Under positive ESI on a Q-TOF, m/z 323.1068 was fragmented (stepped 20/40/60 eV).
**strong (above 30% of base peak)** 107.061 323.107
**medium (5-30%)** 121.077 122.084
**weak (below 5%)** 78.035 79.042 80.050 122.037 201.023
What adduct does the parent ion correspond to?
[M+H]+
What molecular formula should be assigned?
C15H18N2O4S
Molecular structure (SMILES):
O(C)c1cccc(S(=O)(=O)N(CC)c2cccnc2)c1OC
